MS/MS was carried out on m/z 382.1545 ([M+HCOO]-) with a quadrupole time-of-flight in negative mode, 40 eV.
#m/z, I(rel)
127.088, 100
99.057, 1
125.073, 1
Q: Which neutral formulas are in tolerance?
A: C14H27NO6S (+1.2 ppm), C17H24ClN3O2 (+1.8 ppm), C15H23N5O2S (-2.8 ppm), C12H25Cl2N7 (+4.3 ppm); 38 CHNOPSFCl formulas within 10 ppm
Q: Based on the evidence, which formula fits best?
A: C17H24ClN3O2
Q: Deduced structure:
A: CNC(=O)C1CCCN1C(=O)NCC(C)(C)c1cccc(Cl)c1
